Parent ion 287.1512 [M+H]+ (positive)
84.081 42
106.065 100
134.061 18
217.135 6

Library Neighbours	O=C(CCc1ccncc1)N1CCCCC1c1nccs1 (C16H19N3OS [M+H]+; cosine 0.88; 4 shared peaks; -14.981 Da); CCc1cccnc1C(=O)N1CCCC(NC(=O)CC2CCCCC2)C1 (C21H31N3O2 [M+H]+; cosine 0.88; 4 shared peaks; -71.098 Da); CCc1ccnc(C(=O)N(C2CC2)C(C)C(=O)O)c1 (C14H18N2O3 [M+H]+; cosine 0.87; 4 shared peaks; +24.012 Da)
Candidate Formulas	C15H18N4O2 (+3.3 ppm), C11H23FO7 (+4.0 ppm), C9H20F2N4O4 (-4.7 ppm), C12H24F2O3S (+8.7 ppm); 22 CHNOPSFCl formulas within 10 ppm
Formula	C15H18N4O2
Groups	amide; pyridine; piperidine
Smiles	O=C(CCc1ccncc1)N1CCCCC1c1ncon1
Instrument	Bruker timsTOF Pro 2
Collision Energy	40 eV
